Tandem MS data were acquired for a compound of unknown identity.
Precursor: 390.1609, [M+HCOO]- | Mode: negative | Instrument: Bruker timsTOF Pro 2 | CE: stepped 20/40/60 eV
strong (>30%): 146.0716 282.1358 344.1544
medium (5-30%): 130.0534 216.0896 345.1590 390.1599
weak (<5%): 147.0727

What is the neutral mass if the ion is [M+HCOO]-? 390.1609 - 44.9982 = 345.1627 Da.
Of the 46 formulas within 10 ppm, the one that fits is C17H23N5OS (+1.1 ppm, RDBE 9).
Breaking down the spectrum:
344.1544 C17H22N5OS-, loss of formic acid from the adduct (CH2O2)
282.1358 C15H16N5O-, loss of C3H8O2S
216.0896 C10H10N5O-, loss of C8H14O2S
146.0716 C8H8N3-, loss of C10H16N2O3S
130.0534 C8H6N2-, loss of C10H18N3O3S
Cleaved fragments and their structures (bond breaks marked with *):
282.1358 *C1CCC(NC(=O)NCc2cccc(-n3cncn3)c2)C1
216.0896 *NC(=O)NCc1cccc(-n2cncn2)c1
146.0716 *c1cccc(-n2cncn2)c1
Solution: 3-[3-(ethylsulfanyl)cyclopentyl]-1-{[3-(1H-1,2,4-triazol-1-yl)phenyl]methyl}urea (C17H23N5OS), SMILES CCSC1CCC(NC(=O)NCc2cccc(-n3cncn3)c2)C1.
